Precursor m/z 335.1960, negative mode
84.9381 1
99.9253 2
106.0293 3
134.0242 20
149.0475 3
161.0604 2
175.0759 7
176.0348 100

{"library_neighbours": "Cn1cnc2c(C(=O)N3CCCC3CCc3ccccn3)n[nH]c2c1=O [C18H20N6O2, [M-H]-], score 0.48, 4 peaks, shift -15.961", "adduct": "[M-H]-", "formula": "C18H28N2O4", "precursor_ion": "C18H27N2O4-", "fragments": "176.0348 C9H6NO3-; 175.0759 C11H11O2-; 149.0475 C8H7NO2-", "groups": "amide; ketone; alcohol; secondary amine; benzene ring", "smiles": "CCCC(=O)Nc1ccc(OCC(O)CNC(C)C)c(C(C)=O)c1", "name": "acebutolol", "instrument": "Orbitrap ID-X", "collision_energy": "NCE 60"}
